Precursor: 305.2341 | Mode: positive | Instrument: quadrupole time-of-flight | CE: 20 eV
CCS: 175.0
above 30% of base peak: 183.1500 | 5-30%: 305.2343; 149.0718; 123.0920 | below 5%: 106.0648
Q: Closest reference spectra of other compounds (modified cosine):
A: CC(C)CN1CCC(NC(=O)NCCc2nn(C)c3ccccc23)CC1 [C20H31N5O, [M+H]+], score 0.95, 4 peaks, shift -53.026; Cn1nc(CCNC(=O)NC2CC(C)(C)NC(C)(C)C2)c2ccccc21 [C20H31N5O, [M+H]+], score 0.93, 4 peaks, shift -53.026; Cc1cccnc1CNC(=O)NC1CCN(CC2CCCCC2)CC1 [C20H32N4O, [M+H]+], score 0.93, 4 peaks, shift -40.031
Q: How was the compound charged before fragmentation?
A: [M+H]+
Q: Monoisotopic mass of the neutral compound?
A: 304.2263
Q: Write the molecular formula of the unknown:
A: C17H28N4O
Q: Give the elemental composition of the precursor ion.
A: C17H29N4O+
Q: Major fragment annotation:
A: 183.1500 C10H19N2O+; 149.0718 C8H9N2O+; 123.0920 C7H11N2+
Q: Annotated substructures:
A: tertiary amine, urea, pyridine, pyrrolidine
Q: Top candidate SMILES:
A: Cc1cccnc1CNC(=O)NCC1CCN(CC(C)C)C1
